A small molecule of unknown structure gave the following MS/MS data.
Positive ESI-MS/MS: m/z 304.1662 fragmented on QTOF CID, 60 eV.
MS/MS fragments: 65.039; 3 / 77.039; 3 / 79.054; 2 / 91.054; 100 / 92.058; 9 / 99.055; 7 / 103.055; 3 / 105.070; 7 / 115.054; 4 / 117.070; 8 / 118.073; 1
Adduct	[M+H]+
Formula	C16H21N3O3
Rdbe	8
Smiles	Cc1cc(NC(=O)CN(C)C(CO)Cc2ccccc2)no1
Name	2-[(1-hydroxy-3-phenylpropan-2-yl)(methyl)amino]-N-(5-methyl-1,2-oxazol-3-yl)acetamide
